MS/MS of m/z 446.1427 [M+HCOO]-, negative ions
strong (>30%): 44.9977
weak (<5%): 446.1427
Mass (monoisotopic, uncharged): 401.1443. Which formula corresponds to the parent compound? C17H27N3O4S2. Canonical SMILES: CS(=O)(=O)N1CCC(C(=O)N2CCN(CC(O)c3cccs3)CC2)CC1. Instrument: Orbitrap ID-X. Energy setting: 15% (normalized).
